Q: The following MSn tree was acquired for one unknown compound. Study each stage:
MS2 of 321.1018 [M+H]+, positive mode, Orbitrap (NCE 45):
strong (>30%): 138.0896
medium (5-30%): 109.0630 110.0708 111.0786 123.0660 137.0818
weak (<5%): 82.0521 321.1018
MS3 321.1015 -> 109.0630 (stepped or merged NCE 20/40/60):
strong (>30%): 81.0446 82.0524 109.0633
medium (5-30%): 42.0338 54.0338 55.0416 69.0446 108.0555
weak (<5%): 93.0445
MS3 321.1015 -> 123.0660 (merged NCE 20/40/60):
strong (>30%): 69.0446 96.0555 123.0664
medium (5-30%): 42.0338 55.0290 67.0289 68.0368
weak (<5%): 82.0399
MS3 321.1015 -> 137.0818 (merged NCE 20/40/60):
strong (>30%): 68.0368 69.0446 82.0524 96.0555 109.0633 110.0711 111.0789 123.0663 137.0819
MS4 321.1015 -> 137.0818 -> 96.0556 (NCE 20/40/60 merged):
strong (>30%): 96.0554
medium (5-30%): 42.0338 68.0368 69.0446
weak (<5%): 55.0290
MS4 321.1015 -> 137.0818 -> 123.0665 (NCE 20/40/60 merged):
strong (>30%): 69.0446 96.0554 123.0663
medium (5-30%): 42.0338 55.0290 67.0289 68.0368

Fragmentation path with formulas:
C14H17N4O3S+ -(C9H10NO3S)-> C5H7N3+
C14H17N4O3S+ -(C9H10O3S)-> C5H7N4+
C14H17N4O3S+ -(C8H8O3S)-> C6H9N4+ -(C2H3N)-> C4H6N3+
C14H17N4O3S+ -(C8H8O3S)-> C6H9N4+ -(CH2)-> C5H7N4+
{"formula": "C14H16N4O3S", "smiles": "S(=O)(=O)(Nc1cnc(N(C)C)nc1)c1ccc2c(c1)CCO2"}
